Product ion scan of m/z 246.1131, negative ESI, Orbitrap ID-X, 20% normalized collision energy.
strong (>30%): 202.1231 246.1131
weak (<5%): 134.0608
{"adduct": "[M-H]-", "formula": "C14H17NO3", "rdbe": "7", "smiles": "Cc1ccc(C(=O)N2CCCC(C(=O)O)C2)cc1"}
